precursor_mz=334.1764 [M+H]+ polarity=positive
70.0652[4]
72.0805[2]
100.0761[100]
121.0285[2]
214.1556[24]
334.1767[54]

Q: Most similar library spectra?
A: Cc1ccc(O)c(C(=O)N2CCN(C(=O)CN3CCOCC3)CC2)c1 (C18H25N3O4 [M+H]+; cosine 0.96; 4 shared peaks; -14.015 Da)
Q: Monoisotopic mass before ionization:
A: 333.1689
Q: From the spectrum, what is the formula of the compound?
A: C17H23N3O4
Q: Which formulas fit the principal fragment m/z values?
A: 214.1556 C10H20N3O2+; 100.0761 C5H10NO+; 70.0652 C4H8N+
Q: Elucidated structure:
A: O=C(CN1CCOCC1)N1CCN(C(=O)c2ccccc2O)CC1
Q: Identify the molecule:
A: 1-[4-(2-hydroxybenzoyl)piperazin-1-yl]-2-(morpholin-4-yl)ethan-1-one
Q: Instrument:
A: Bruker timsTOF Pro 2
Q: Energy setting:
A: 20/40/60 eV combined
Q: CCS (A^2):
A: 170.3
